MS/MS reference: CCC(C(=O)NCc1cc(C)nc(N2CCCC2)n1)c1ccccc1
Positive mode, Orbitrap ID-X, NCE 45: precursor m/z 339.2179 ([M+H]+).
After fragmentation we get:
70.0650 3 C4H8N+
91.0541 100 C7H7+
119.0854 43 C9H11+
176.1182 25 C10H14N3+
177.1260 5 C10H15N3+
191.1290 3 C10H15N4+
192.1368 24 C10H16N4+
193.1446 64 C10H17N4+
203.1291 5 C11H15N4+
321.2072 6 C20H25N4+
339.2173 12 C20H27N4O+
